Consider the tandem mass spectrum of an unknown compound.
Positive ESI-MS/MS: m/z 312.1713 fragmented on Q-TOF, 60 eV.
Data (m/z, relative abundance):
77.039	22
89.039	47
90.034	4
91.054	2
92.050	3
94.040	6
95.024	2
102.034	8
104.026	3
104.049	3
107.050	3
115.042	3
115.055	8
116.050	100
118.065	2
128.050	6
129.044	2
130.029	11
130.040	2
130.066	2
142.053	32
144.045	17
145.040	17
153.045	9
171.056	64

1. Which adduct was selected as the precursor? [M+H]+
2. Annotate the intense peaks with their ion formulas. 171.056 C10H7N2O+; 153.045 C10H5N2+; 145.040 C8H5N2O+; 142.053 C9H6N2+; 77.039 C6H5+
3. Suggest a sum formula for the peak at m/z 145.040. C8H5N2O+
4. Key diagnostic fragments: 77.039 = phenyl
5. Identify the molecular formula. C18H21N3O2
6. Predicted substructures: amide; benzene ring; morpholine; pyrazole
7. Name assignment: 6-methyl-8-(1-phenyl-1H-pyrazole-5-carbonyl)-5-oxa-8-azaspiro[3.5]nonane
8. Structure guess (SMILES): C1CCC12CN(C(=O)c1ccnn1-c1ccccc1)CC(C)O2
